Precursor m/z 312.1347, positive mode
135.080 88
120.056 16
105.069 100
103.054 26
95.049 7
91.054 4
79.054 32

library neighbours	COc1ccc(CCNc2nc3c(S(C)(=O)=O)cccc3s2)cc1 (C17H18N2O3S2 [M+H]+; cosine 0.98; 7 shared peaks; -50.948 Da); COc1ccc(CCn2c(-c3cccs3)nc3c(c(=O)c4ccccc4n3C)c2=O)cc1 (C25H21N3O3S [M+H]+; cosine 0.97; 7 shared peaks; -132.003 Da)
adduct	[M+H]+
candidate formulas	C8H19FN7O3P (+1.0 ppm), C17H17N3O3 (+1.4 ppm), C16H22ClNO3 (-4.5 ppm); 18 CHNOPSFCl formulas within 5 ppm
formula	C17H17N3O3
fragments	135.080 C9H11O+; 105.069 C8H9+; 103.054 C8H7+; 95.049 C6H7O+; 91.054 C7H7+; 79.054 C6H7+
smiles	c1cc(=O)n(CCc2ccc(OC)cc2)cc1-c1nc(C)no1
instrument	Orbitrap ID-X
collision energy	60% (normalized)
